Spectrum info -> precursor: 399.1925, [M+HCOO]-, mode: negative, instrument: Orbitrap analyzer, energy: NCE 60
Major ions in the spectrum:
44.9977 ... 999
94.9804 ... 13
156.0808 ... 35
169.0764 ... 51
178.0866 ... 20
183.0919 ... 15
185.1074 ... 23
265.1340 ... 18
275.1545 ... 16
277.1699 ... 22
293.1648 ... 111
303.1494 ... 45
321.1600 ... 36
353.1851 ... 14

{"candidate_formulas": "C21H26N2O3 (-0.1 ppm), C11H24F2N8O3 (+1.0 ppm), C13H30N4O5S (+1.7 ppm); 21 CHNOPSFCl formulas within 5 ppm", "formula": "C21H26N2O3", "class": "Alkaloids and derivatives / Yohimbine alkaloids", "np_class": "Alkaloids; Tryptophan alkaloids", "smiles": "COC(=O)C1C(O)CCC2CN3CCc4c([nH]c5ccccc45)C3CC21", "main_family": "Apocynaceae"}
